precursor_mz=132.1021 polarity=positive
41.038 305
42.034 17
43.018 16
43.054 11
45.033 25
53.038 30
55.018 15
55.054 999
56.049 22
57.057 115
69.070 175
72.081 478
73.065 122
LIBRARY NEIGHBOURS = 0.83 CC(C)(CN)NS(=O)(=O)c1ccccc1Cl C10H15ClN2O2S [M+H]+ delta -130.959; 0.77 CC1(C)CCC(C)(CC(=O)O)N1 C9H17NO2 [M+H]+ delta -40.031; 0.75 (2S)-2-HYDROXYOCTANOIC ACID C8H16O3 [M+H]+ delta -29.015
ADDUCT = [M+H]+
NEUTRAL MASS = 131.0946
FORMULA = C6H13NO2
RDBE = 1
SMILES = CC(C)C(N)CC(=O)O
NAME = 3-amino-4-methylpentanoic acid
INSTRUMENT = Orbitrap ID-X
COLLISION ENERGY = NCE 60
